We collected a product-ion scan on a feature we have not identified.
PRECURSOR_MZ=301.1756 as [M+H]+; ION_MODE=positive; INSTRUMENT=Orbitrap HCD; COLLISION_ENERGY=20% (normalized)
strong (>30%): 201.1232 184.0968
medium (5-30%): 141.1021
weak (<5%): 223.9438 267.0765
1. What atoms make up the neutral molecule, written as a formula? C14H24N2O5
2. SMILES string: COC(=O)C(CC1CCCNC1=O)NC(=O)OC(C)(C)C
